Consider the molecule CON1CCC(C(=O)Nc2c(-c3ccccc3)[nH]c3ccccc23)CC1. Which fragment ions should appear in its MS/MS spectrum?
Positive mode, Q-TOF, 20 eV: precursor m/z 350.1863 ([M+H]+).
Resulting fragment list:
strong (>30%): 350.1870 [C21H24N3O2+] 82.0653 [C5H8N+] 142.0869 [C7H12NO2+] 208.1000 [C14H12N2+]
medium (5-30%): 318.1606 [C20H20N3O+] 319.1661 [C20H21N3O+] 207.0921 [C14H11N2+]
weak (<5%): 193.0884 [C14H11N+] 112.0760 [C6H10NO+] 221.1073 [C15H13N2+] 110.0604 [C6H8NO+]
